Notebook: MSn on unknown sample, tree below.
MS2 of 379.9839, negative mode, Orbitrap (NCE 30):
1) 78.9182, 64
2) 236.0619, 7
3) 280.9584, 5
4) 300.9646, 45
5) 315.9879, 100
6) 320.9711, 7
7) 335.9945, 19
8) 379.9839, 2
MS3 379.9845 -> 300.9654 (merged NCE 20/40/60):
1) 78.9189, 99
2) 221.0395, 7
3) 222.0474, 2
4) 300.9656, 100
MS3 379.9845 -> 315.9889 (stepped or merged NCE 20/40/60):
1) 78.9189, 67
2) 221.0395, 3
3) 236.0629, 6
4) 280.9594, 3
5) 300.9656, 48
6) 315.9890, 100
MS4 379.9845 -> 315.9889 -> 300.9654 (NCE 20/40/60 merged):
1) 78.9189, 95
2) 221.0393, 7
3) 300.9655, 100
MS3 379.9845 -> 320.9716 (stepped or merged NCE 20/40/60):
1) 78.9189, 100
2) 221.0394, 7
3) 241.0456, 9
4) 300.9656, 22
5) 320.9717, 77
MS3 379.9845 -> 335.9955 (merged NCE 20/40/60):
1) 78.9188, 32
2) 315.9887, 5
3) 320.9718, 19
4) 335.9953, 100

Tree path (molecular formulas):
C15H9BrF2N3O2- -(CHFO2)-> C14H8BrFN3- -(CH3)-> C13H5BrFN3-
C15H9BrF2N3O2- -(CO2)-> C14H9BrF2N3-
Q: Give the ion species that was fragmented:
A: [M-H]-
Q: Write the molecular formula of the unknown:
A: C15H10BrF2N3O2
Q: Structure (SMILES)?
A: Cn1cnc2c(F)c(Nc3ccc(Br)cc3F)c(C(=O)O)cc21
